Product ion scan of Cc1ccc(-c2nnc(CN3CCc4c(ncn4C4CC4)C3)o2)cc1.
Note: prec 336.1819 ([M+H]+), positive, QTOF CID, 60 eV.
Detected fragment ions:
80.050 (3); 91.055 (10) (C7H7+); 94.053 (18) (C5H6N2+); 95.061 (4) (C5H7N2+); 107.061 (5) (C6H7N2+); 108.082 (4); 119.050 (21); 119.062 (5) (C7H7N2+); 135.092 (100) (C8H11N2+); 147.092 (11) (C9H11N2+); 149.109 (4) (C9H13N2+); 176.119 (14) (C10H14N3+)
CCS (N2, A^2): 176.5
